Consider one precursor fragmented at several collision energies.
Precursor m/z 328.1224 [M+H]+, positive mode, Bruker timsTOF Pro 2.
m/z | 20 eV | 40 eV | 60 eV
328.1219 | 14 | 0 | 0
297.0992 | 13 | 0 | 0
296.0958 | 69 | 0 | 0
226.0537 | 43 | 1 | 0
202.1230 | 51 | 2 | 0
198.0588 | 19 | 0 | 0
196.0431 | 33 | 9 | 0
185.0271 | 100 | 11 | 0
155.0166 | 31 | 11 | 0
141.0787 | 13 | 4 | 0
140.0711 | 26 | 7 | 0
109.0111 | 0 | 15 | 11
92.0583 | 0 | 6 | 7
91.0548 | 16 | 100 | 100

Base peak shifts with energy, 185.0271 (C8H9O3S+) first, then 91.0548 (C7H7+) at the top of the ramp.
formula	C15H21NO5S
smiles	COCc1ccccc1S(=O)(=O)N1CCOC2(CCOC2)C1
name	9-[2-(methoxymethyl)benzenesulfonyl]-2,6-dioxa-9-azaspiro[4.5]decane
